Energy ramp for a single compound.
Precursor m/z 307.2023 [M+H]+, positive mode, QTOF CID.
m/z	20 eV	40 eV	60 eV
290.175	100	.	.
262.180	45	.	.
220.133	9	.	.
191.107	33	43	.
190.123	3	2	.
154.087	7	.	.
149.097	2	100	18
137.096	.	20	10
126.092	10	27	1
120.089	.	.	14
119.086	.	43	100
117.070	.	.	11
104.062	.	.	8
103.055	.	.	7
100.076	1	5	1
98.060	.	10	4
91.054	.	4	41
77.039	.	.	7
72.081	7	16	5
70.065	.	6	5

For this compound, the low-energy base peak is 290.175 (C17H24NO3+) and the high-energy base peak is 119.086 (C9H11+).
Determine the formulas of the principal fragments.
290.175 C17H24NO3+, 262.180 C16H24NO2+, 191.107 C12H15O2+, 149.097 C10H13O+, 137.096 C9H13O+, 126.092 C7H12NO+, 119.086 C9H11+, 117.070 C9H9+
Composition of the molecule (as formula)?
C17H26N2O3
SMILES:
Cc1cc(C)c(C)c(OCCC(=O)NCC(C)(C)C(N)=O)c1
